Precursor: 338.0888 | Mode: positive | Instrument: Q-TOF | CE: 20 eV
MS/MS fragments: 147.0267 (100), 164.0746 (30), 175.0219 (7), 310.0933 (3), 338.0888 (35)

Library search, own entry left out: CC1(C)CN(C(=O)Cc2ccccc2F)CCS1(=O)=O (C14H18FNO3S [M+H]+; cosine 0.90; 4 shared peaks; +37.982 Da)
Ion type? [M+H]+
Molecular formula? C16H19NO3S2
Write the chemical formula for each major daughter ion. 175.0219 C10H7OS+, 164.0746 C6H14NO2S+, 147.0267 C9H7S+
What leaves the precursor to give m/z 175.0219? C6H13NO2S
Compound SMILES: CC1CCN(C(=O)Cc2csc3ccccc23)CCS1(=O)=O
